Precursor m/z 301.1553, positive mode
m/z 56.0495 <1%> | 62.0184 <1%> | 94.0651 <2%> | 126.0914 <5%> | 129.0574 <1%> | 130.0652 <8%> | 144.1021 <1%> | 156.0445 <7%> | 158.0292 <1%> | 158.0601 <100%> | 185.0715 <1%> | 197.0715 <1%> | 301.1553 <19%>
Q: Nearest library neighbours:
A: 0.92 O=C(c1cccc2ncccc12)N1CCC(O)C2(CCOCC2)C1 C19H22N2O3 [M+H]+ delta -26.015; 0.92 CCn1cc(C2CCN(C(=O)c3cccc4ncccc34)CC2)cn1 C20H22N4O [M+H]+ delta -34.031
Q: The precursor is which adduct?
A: [M+H]+
Q: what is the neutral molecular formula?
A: C17H20N2O3
Q: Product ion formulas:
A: 158.0601 C10H8NO+; 156.0445 C10H6NO+; 130.0652 C9H8N+; 126.0914 C7H12NO+
Q: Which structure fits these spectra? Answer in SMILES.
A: COCC1(O)CCN(C(=O)c2cccc3cnccc23)CC1
Q: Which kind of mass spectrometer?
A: Orbitrap ID-X
Q: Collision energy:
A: NCE 45
